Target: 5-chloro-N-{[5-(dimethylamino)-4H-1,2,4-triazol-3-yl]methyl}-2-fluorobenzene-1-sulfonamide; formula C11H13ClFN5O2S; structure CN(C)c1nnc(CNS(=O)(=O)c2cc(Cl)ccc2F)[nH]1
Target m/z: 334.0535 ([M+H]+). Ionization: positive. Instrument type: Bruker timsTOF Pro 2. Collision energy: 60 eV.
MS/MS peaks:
strong (>30%): 71.0603
medium (5-30%): 113.0819 [C4H9N4+] 125.0823 [C5H9N4+]
weak (<5%): 140.0931 [C5H10N5+]
